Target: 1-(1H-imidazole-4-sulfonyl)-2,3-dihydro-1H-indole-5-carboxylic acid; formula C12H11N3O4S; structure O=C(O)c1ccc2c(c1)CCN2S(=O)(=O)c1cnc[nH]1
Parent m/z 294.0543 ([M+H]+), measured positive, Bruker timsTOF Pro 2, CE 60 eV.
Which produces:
m/z | RA | label
:-: | :-: | :-:
91.055 | 192 | C7H7+
116.050 | 137 | C8H6N+
117.058 | 119 | C8H7N+
118.066 | 1000 | C8H8N+
144.045 | 336 | C9H6NO+
146.061 | 56 | C9H8NO+
162.056 | 145 | C9H8NO2+
163.063 | 70 | C9H9NO2+
Collision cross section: 169.6
